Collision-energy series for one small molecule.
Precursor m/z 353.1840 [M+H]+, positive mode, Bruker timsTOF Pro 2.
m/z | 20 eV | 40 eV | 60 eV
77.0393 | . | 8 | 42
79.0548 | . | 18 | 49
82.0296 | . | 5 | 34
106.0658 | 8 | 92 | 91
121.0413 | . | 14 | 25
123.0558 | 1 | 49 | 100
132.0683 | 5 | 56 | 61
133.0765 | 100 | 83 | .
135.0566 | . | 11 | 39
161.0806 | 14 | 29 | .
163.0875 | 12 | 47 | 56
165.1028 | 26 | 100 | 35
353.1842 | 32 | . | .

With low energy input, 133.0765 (C8H9N2+) is the prominent product ion; with high energy input, 123.0558 (C6H7N2O+) is.
fragments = 165.1028 C9H13N2O+; 163.0875 C9H11N2O+; 135.0566 C7H7N2O+; 133.0765 C8H9N2+; 132.0683 C8H8N2+; 123.0558 C6H7N2O+; 121.0413 C6H5N2O+; 106.0658 C7H8N+
formula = C17H20N8O
name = 2-(pyrrolidin-1-yl)-3-[(1-{[1,2,3,4]tetrazolo[1,5-b]pyridazin-6-yl}pyrrolidin-3-yl)oxy]pyridine
smiles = c1cnc(N2CCCC2)c(OC2CCN(c3ccc4nnnn4n3)C2)c1
